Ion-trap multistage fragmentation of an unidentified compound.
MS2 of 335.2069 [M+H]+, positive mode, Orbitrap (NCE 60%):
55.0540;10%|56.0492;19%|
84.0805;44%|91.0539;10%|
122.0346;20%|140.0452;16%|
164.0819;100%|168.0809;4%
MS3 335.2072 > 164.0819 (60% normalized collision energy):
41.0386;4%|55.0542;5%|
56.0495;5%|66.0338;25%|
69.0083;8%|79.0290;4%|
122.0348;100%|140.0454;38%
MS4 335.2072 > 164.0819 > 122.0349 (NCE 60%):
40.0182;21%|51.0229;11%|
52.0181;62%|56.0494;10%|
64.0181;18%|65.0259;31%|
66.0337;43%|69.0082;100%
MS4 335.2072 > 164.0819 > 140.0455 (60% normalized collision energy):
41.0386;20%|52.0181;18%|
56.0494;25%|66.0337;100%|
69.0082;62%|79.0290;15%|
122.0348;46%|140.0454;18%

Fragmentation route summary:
C17H27N4O3+ -(C9H17NO2)-> C8H10N3O+ -(C3H6)-> C5H4N3O+
Empirical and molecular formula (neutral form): C17H26N4O3
Enter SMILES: O=C(Nc1cc2n(n1)CCCC2)N1CCC(OC2CCOC2)CC1
